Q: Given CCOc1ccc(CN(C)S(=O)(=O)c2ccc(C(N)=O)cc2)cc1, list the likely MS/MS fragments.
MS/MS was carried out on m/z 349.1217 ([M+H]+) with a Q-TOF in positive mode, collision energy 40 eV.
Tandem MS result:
**low abundance (up to 5%)** 75.022 [C6H3+], 133.064 [C9H9O+], 105.030
**less abundant (5 to 30%)** 184.008 [C7H6NO3S+], 105.035 [C7H5O+], 77.039 [C6H5+], 92.049 [C6H6N+]
**abundant (over 30%)** 120.045 [C7H6NO+], 107.049 [C7H7O+], 103.019 [C7H3O+], 135.081 [C9H11O+]
Ion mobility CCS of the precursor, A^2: 172.5
